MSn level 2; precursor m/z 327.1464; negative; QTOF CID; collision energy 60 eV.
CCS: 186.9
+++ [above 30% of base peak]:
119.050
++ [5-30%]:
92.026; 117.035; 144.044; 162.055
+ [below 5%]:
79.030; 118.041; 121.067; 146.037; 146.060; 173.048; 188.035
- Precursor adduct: [M-H]-
- Assigned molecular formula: C17H20N4O3
- Give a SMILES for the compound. C(NC(=O)c1cnccn1)C(Cc1ccc(OCC)cc1)C(N)=O
